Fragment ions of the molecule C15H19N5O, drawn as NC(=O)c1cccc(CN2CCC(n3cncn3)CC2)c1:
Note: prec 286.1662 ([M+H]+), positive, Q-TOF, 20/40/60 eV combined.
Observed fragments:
strong: 134.060; 217.134; 286.167
medium: 77.039; 79.054; 106.066
weak: 91.055; 116.050
